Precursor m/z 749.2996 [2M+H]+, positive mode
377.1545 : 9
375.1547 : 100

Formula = C20H23FN2O2S
Rdbe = 10
Instrument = Bruker timsTOF Pro 2
Collision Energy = 20 eV
Ccs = 266.9
